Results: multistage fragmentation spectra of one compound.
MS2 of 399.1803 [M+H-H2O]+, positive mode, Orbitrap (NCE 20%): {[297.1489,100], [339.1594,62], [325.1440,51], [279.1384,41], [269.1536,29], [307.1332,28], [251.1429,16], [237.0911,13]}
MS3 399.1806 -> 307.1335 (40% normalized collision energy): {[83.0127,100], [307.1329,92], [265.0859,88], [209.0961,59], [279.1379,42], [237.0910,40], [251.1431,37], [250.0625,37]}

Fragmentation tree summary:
C23H27O6+ -(C3H8O3)-> C20H19O3+
formula: C23H28O7
class: Lipids and lipid-like molecules > Steroids and steroid derivatives
np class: Terpenoids / Diterpenoids / Abeoabietane diterpenoids
smiles: COC(=O)C1(C)C(=O)C=CC2(C)c3c(O)cc(C(C)C)cc3C(O)C(OC(C)=O)C12
reported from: Leonurus sibiricus, Chaiturus marrubiastrum
